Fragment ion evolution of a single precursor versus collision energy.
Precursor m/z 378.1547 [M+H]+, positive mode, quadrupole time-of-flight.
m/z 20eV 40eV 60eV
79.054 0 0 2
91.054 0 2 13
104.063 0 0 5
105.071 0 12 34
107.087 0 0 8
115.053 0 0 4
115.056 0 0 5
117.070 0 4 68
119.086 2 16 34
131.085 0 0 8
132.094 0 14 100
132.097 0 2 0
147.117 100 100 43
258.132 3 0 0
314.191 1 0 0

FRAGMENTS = 147.117 C11H15+; 117.070 C9H9+; 91.054 C7H7+
FORMULA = C20H24FNO3S
SMILES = c1cccc(NC(=O)C(C)S(=O)(=O)Cc2ccc(C(C)(C)C)cc2)c1F
